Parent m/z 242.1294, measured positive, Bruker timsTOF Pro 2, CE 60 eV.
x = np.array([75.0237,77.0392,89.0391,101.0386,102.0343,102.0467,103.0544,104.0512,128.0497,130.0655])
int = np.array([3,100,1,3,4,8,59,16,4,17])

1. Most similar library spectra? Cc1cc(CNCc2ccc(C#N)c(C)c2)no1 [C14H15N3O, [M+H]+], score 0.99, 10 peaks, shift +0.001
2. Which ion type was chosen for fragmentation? [M+H]+
3. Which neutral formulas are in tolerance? C6H17ClFN7 (+1.3 ppm), C14H15N3O (+2.5 ppm), C12H20NO2P (-4.3 ppm), C13H20ClNO (-5.1 ppm), C8H17F2N3O3 (-6.9 ppm); 11 CHNOPSFCl formulas within 10 ppm
4. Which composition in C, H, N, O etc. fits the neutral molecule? C14H15N3O
5. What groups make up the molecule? secondary amine, nitrile, benzene ring
6. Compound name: 2-methyl-4-({[(3-methyl-1,2-oxazol-5-yl)methyl]amino}methyl)benzonitrile
7. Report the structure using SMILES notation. Cc1cc(CNCc2ccc(C#N)c(C)c2)on1
